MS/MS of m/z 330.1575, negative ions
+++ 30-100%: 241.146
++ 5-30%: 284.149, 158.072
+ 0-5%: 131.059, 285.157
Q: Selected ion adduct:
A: [M+HCOO]-
Q: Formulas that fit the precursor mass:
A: C15H19N5O (+1.2 ppm), C12H25F2NO2S (+6.6 ppm), C9H21F2N5O3 (-6.8 ppm), C11H25ClFN3O2 (-9.2 ppm); 15 CHNOPSFCl formulas within 10 ppm
Q: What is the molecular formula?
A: C15H19N5O
Q: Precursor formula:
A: C16H20N5O3-
Q: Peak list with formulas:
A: 284.149 C15H18N5O-; 241.146 C14H17N4-; 158.072 C9H8N3-
Q: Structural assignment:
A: Cc1cccc2c(NC3CCCN(C(N)=O)C3)ncnc12
Q: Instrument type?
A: Bruker timsTOF Pro 2
Q: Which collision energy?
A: 20/40/60 eV combined
Q: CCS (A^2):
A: 192.9
